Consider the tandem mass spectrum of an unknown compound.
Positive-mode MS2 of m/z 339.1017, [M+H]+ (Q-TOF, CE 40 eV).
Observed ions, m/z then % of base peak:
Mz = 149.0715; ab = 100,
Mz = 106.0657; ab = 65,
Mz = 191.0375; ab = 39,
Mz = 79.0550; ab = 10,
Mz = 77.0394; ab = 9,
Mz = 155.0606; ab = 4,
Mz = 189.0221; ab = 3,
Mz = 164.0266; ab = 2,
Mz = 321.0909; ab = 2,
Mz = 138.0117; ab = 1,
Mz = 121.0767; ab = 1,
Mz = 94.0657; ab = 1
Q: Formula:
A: C18H15ClN4O
Q: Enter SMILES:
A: c1cc(-c2nccc(C(=O)NCc3cncc(C)c3)n2)ccc1Cl
